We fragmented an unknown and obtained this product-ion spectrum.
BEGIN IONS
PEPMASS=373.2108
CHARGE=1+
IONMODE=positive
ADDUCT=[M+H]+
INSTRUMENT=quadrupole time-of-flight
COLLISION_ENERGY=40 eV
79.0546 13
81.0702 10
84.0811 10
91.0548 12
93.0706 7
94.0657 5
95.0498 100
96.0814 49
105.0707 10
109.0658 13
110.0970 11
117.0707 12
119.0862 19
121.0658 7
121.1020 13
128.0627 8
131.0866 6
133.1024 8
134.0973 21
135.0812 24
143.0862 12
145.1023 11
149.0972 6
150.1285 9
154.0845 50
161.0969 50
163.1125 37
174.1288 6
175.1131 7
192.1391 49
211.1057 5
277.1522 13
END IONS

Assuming [M+H]+, subtracting the adduct gives 373.2108 - 1.0073 = 372.2035 Da for the neutral.
56 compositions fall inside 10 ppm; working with C19H27F3N2O2 (+2.8 ppm; RDBE 6).
MS2 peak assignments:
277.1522 C13H20F3N2O+, loss of C6H8O
211.1057 C8H14F3N2O+, loss of C11H14O
154.0845 C6H11F3N+, loss of C13H17NO2
110.0970 C7H12N+, loss of C12H16F3NO2
96.0814 C6H10N+, loss of C13H18F3NO2
94.0657 C6H8N+, loss of C13H20F3NO2
84.0811 C5H10N+, loss of C14H18F3NO2; tetrahydropyridinium (piperidine type)
81.0702 C6H9+, loss of C13H19F3N2O2
79.0546 C6H7+, loss of C13H21F3N2O2
Substructures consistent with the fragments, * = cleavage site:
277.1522 *CCCCCN(*)CC(=O)N1CCCC(C(F)(F)F)C1
211.1057 *N(*)CC(=O)N1CCCC(C(F)(F)F)C1
154.0845 *N1CCCC(C(F)(F)F)C1
110.0970 *CN1CCCCCC1*
Spectrum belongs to 2-[2-(5-methylfuran-2-yl)azepan-1-yl]-1-[3-(trifluoromethyl)piperidin-1-yl]ethan-1-one (C19H27F3N2O2); structure given as Cc1ccc(C2CCCCCN2CC(=O)N2CCCC(C(F)(F)F)C2)o1.
